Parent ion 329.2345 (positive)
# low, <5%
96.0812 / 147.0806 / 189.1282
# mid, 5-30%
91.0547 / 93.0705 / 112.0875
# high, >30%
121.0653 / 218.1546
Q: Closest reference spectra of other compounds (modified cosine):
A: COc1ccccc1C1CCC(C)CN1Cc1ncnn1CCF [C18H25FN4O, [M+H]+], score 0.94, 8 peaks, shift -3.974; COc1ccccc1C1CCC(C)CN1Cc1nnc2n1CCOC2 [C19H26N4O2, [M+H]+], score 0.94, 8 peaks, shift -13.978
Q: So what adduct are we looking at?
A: [M+H]+
Q: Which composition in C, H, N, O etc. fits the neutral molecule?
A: C19H28N4O
Q: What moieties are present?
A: methoxy; tertiary amine; benzene ring; piperidine
Q: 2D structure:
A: n1nc(CC)n(C)c1CN1CC(C)CCC1c1ccccc1OC
Q: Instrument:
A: Bruker timsTOF Pro 2
Q: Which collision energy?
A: 40 eV
Q: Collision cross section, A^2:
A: 178.8
